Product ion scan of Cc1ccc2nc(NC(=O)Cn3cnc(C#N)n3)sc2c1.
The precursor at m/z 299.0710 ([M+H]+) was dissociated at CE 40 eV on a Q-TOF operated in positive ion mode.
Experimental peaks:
mz = { 177.048, 165.048, 150.037, 191.027, 175.033, 148.021, 123.026 };
intensity = { 100, 55, 55, 32, 20, 9, 6 };
annotation = ["C9H9N2S+", "C8H9N2S+", "C8H8NS+", "C9H7N2OS+", "C9H7N2S+", "C8H6NS+", ""]
Ion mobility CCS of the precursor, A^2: 171.8
